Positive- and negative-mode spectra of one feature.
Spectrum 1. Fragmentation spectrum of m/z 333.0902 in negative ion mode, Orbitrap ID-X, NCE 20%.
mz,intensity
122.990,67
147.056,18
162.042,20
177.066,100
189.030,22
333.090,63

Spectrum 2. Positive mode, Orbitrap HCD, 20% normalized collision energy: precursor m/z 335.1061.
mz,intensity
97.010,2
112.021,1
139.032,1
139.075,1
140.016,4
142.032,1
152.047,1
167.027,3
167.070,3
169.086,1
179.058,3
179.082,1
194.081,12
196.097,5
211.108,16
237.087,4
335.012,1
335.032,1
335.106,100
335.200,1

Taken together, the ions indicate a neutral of 334.0975 from 333.0902 as [M-H]-, 334.0988 from 335.1061 as [M+H]+.
Give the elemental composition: C16H18N2O4S. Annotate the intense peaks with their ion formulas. from the [M+H]+ precursor, 237.087 C11H13N2O4+, 211.108 C10H15N2O3+, 196.097 C10H14NO3+, 194.081 C10H12NO3+, 140.016 C6H6NOS+. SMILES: COc1cc(OC)c(OC)cc1C=NNC(=O)Cc1cccs1.
